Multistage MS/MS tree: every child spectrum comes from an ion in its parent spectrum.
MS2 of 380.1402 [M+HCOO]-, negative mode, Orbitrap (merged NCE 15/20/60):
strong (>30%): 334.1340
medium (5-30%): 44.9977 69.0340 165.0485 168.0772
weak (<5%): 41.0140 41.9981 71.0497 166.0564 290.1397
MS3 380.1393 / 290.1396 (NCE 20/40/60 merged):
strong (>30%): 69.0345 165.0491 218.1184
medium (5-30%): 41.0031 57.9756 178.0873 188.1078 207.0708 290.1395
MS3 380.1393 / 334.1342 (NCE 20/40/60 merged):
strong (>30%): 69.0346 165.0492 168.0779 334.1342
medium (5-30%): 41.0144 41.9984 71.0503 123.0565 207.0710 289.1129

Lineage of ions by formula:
C16H22N5O4S-, minus CH2O2 gives C15H20N5O2S-
FORMULA	C15H21N5O2S
SMILES	NC(=O)C1(O)CCN(c2nn3cc(C4CCCC4)nc3s2)CC1
